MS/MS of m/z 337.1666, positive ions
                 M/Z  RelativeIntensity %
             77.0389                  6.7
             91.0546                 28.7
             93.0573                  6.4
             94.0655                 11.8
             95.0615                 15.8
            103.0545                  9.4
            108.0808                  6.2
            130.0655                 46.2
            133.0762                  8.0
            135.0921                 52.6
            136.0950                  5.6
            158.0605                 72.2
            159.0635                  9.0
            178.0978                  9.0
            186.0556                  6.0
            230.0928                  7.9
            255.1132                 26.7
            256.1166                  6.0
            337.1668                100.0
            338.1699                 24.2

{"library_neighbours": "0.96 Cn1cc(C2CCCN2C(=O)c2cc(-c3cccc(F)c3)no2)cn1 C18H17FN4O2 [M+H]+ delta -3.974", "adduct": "[M+H]+", "formula": "C19H20N4O2", "diagnostic_ions": "77.0389 = phenyl", "rdbe": "12", "smiles": "N1(C(=O)c2cc(-c3ccc(C)cc3)no2)CCCC1c1cnn(C)c1", "instrument": "Bruker timsTOF Pro 2", "collision_energy": "stepped 20/40/60 eV", "ccs": "194.5"}
